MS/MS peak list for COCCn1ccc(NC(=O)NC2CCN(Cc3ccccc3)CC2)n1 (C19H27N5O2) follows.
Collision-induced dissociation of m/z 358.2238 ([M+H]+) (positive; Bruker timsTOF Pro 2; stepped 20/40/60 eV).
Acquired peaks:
msms <- data.frame(Mz = c(168.0778, 358.2251, 136.0516, 91.0553, 191.1553, 174.1286, 217.1344, 142.0985, 110.0359),
  rel = c(1.00, 0.97, 0.40, 0.33, 0.31, 0.21, 0.05, 0.04, 0.03),
  ion = c("C7H10N3O2+", "C19H28N5O2+", "C6H6N3O+", "C7H7+", "C12H19N2+", "C12H16N+", "C13H17N2O+", "C6H12N3O+", "C4H4N3O+"))
Ion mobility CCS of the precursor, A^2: 192.4
